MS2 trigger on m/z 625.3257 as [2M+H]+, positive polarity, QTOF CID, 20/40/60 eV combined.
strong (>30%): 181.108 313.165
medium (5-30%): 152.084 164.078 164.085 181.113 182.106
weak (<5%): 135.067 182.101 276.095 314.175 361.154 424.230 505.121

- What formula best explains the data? C17H20N4O2
- Annotate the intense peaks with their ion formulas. 313.165 C17H21N4O2+, 181.108 C8H13N4O+
- Substructure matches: amide; benzene ring; pyrrolidine; pyrazole
- Tentative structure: O=C(NC1CCN(C(=O)CCc2ccccc2)C1)c1cc[nH]n1
- Name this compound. N-[1-(3-phenylpropanoyl)pyrrolidin-3-yl]-1H-pyrazole-3-carboxamide
